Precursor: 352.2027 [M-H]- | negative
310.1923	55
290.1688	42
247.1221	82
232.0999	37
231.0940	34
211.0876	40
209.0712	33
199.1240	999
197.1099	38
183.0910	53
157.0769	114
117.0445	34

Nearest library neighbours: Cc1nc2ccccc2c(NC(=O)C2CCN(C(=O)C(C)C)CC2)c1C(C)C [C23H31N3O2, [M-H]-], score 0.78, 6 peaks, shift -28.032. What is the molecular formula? C21H27N3O2. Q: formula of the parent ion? C21H26N3O2-. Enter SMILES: CC(=O)N1CCC(C(=O)Nc2c(C(C)C)c(C)nc3ccccc23)CC1. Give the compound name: 1-acetyl-N-[2-methyl-3-(propan-2-yl)quinolin-4-yl]piperidine-4-carboxamide. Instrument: Bruker timsTOF Pro 2. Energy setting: 60 eV. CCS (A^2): 202.6.
